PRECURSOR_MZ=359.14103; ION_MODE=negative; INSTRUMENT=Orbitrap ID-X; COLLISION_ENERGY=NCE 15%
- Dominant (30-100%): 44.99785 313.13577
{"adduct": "[M+HCOO]-", "neutral_mass": "314.1431", "formula": "C18H19FN2O2", "fragments": "313.13577 C18H18FN2O2-", "neutral_losses": "CH2O2 (formic acid from the adduct) to 313.13577", "smiles": "Cc1ccc(CNC(=O)C2CCOC2c2ccncc2)cc1F"}
